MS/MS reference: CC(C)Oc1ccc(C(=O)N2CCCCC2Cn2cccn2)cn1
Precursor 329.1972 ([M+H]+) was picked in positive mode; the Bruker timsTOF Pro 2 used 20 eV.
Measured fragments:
#M/Z	I
261.1601	999
219.1132	378
329.1972	98
164.0711	82
122.0239	55
287.1508	30
